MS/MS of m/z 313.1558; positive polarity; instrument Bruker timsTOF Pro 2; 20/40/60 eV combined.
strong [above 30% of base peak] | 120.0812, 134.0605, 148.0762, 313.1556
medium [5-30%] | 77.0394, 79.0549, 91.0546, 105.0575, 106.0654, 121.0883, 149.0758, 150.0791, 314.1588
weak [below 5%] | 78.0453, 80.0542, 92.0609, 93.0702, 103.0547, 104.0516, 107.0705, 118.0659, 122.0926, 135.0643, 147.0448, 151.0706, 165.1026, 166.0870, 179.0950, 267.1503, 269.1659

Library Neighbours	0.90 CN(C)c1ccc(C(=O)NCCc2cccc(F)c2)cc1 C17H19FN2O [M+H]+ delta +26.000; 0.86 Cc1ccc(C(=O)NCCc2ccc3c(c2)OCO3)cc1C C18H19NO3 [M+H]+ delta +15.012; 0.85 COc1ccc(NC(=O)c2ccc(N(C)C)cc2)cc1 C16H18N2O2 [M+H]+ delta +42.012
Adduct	[M+H]+
Neutral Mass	312.1474
Candidate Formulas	C18H20N2O3 (+3.6 ppm), C12H22F2N2O5 (-3.7 ppm), C12H21N6O2P (+6.9 ppm), C23H20O (-9.3 ppm); 36 CHNOPSFCl formulas within 10 ppm
Formula	C18H20N2O3
Groups	carboxylic acid, amide, aniline nitrogen, benzene ring
Smiles	CN(C)c1cccc(C(=O)NC(Cc2ccccc2)C(=O)O)c1
